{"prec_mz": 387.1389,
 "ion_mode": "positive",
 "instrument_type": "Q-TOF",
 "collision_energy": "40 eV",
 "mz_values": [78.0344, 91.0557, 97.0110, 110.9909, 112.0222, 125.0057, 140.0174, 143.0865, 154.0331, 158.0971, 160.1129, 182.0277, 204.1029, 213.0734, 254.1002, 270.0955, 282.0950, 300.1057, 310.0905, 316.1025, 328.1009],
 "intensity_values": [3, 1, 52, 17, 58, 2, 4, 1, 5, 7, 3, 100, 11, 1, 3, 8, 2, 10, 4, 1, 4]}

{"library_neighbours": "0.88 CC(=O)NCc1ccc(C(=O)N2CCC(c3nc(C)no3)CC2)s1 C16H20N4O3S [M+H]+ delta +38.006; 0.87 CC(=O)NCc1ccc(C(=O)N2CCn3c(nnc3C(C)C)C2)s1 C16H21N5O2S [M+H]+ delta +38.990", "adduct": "[M+H]+", "formula": "C20H22N2O4S", "smiles": "CC(=O)NCc1ccc(C(=O)N2CCC(C(=O)O)(c3ccccc3)CC2)s1"}
